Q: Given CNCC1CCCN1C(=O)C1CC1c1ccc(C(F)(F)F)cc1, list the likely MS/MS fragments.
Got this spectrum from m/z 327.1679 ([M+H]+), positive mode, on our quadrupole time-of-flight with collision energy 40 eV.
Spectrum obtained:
84.0814 [32] C5H10N+
127.0550 [22]
144.0582 [9] C10H8O+
165.0520 [13]
185.0583 [14] C10H8F3+
193.0466 [23] C11H7F2O+
195.0428 [10] C11H6F3+
213.0533 [26] C11H8F3O+
223.0486 [6]
296.1259 [100] C16H17F3NO+
